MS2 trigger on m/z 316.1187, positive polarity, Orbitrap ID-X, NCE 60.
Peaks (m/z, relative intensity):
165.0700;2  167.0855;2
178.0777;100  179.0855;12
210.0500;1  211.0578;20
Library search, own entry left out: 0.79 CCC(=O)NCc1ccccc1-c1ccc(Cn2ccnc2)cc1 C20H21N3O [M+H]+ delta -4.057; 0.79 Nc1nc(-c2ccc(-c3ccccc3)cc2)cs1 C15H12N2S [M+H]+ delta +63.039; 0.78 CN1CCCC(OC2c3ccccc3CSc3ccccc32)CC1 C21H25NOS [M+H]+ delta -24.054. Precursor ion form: [M+H]+. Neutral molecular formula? C18H21NS2. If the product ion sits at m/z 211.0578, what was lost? C4H11NS. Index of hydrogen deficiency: 9. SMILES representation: CN(C)CCSC1c2ccccc2CSc2ccccc21.
